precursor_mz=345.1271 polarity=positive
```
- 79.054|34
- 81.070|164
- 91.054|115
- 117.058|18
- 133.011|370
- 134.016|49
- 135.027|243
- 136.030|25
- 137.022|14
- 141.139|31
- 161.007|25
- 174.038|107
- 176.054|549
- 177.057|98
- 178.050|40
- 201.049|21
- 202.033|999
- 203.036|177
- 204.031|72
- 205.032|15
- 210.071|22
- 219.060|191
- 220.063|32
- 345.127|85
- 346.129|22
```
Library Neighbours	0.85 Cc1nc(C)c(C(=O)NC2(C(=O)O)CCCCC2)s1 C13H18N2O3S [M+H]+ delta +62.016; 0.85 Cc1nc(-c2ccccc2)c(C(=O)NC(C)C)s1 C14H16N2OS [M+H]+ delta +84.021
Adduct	[M+H]+
Formula	C18H20N2O3S
Precursor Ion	C18H21N2O3S+
Smiles	Cc1nc(-c2ccccc2)c(C(=O)NC2CCC(C(=O)O)CC2)s1
Instrument	Bruker timsTOF Pro 2
Collision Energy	40 eV
Ccs	180.7
